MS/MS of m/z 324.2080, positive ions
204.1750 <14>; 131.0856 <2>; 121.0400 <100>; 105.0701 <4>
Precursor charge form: [M+H]+. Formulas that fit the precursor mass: C18H30NO2P (-2.1 ppm), C10H26FN9S (-2.7 ppm), C20H25N3O (+3.0 ppm), C16H31ClFNO2 (-6.2 ppm), C14H30ClN3O3 (+9.8 ppm); 15 CHNOPSFCl formulas within 10 ppm. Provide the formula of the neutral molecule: C20H25N3O. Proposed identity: 4-[2-(4-methylphenyl)ethyl]-N-(pyridin-3-yl)piperidine-1-carboxamide. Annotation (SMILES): Cc1ccc(CCC2CCN(C(=O)Nc3cccnc3)CC2)cc1. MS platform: Bruker timsTOF Pro 2. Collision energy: 40 eV. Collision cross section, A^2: 194.7.
